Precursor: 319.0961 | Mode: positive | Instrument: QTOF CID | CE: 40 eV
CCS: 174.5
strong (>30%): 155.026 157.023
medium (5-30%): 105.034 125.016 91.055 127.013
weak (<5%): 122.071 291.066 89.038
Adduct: [M+H]+
Formula: C15H15ClN4O2
Groups: methoxy, benzene ring, pyrazole, pyrimidine, aryl chloride
Smiles: CCn1ncc2c(=O)n(Cc3cccc(OC)c3Cl)cnc21
